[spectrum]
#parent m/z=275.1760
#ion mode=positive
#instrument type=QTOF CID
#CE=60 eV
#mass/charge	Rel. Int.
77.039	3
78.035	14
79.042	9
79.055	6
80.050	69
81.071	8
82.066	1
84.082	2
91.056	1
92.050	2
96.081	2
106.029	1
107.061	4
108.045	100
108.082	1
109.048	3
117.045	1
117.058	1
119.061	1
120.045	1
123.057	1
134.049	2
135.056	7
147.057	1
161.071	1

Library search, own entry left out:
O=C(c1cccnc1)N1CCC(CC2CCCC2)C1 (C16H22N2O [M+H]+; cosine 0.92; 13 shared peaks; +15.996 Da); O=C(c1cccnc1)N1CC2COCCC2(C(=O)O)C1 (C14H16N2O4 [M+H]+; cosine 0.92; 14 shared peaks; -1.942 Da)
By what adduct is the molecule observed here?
[M+H]+
MONOISOTOPIC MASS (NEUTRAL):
274.1681
Candidate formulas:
C9H22N8S (-0.3 ppm), C13H23FN2O3 (-2.0 ppm), C16H22N2O2 (+2.2 ppm), C9H19FN8O (+7.8 ppm); 8 CHNOPSFCl formulas within 10 ppm
Molecular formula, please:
C16H22N2O2
Groups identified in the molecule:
amide, pyridine, morpholine
Can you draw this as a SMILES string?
C(=O)(c1cccnc1)N1CC(C)(C)OC2(CCCC2)C1
